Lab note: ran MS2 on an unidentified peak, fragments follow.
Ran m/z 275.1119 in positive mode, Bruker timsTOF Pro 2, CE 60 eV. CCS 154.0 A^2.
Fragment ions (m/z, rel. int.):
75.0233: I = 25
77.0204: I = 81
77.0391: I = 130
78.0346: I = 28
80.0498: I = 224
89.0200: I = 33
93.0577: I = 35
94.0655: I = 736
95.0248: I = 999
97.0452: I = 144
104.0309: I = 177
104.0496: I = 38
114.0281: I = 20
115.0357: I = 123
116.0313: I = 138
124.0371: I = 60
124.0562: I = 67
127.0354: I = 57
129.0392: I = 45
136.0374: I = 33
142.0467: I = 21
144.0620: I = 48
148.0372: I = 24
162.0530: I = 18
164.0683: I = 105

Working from [M+H]+: M = 275.1119 - 1.0073 = 274.1046 Da.
Got 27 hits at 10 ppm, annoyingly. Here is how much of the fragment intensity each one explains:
C11H13F3N4O +1.7 ppm, 100%
C9H10N10O +2.6 ppm, 85%
C8H15ClN8O -4.1 ppm, 80%
C13H14N4O3 -7.2 ppm, 91%
C8H14N6O5 +7.5 ppm, 92%
The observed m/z 124.0562 matches C7H7FN+, which is contained in C11H13F3N4O and absent from C8H14N6O5.
Fragment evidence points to C11H13F3N4O; deviation +1.7 ppm, 6 rings plus double bonds.
Which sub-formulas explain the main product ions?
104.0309 C4H4F2N+, loss of C7H10FN3O
95.0248 C4H3N2O+, loss of C7H11F3N2
94.0655 C6H8N+, loss of C5H6F3N3O
80.0498 C5H6N+, loss of C6H8F3N3O
77.0391 C6H5+, loss of C5H9F3N4O
Compound: rac-N-{[(1R,5S)-5-(trifluoromethyl)-3-azabicyclo[3.1.0]hexan-1-yl]methyl}-1H-pyrazole-5-carboxamide. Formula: C11H13F3N4O. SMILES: O=C(NCC12CNCC1(C(F)(F)F)C2)c1ccn[nH]1.
